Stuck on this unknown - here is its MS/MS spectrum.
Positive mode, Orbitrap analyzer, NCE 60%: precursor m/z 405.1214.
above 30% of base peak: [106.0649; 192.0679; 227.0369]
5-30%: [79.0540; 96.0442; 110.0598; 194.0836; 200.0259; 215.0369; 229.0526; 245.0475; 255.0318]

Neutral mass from [M+H]+: 405.1214 - 1.0073 = 404.1141 Da.
Accurate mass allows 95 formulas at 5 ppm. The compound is C21H17ClN6O (-2.8 ppm, 16 rings plus double bonds).
Candidate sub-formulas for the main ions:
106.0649 C7H8N+, loss of C14H10ClN5O
79.0540 C6H7+, loss of C15H11ClN6O
Explained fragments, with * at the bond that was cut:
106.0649 *C(C)c1cccnc1
79.0540 *c1ccccc1*
The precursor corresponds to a C21H17ClN6O species with structure c1cncc(C(C)NC(=O)c2nnn(-c3ccccc3Cl)c2-c2ccccn2)c1.
Isomeric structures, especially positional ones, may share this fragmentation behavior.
